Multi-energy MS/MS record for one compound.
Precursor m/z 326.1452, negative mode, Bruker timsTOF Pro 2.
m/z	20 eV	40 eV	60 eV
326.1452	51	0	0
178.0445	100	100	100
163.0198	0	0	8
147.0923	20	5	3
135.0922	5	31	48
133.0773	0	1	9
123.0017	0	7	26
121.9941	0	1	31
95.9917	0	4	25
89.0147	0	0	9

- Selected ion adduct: [M-H]-
- What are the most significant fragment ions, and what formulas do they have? 178.0445 C8H8N3S-; 147.0923 C9H11N2-; 135.0922 C8H11N2-
- Molecular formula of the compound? C17H21N5S
- 2D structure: c1csc2nc(CC)nc(N3CCCC3c3nc(C)c(C)[nH]3)c12
